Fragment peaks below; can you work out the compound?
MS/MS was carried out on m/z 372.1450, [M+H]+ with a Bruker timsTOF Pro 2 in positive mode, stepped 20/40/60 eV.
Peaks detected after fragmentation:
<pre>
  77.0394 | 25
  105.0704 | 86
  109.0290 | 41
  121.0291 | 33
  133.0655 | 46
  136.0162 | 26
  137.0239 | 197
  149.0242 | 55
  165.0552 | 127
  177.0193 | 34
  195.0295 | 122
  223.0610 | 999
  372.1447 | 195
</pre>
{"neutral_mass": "371.1369", "precursor_ion": "C20H22NO6+", "diagnostic_ions": "77.0394 = phenyl", "formula": "C20H21NO6", "groups": "carboxylic acid, amide, benzene ring", "smiles": "CCOc1cc(C(=O)NC2COc3ccccc3C2)ccc1OCC(=O)O"}
